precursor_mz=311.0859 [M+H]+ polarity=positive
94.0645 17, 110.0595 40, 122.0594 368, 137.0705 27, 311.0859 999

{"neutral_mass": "310.0787", "formula": "C14H15FN2O3S", "fragments": "122.0594 C7H8NO+; 110.0595 C6H8NO+", "smiles": "O=S(=O)(c1ccccc1F)N(C)Cc1cccnc1OC", "name": "2-FLUORO-N-[(2-METHOXYPYRIDIN-3-YL)METHYL]-N-METHYLBENZENE-1-SULFONAMIDE", "instrument": "Orbitrap ID-X", "collision_energy": "NCE 20"}
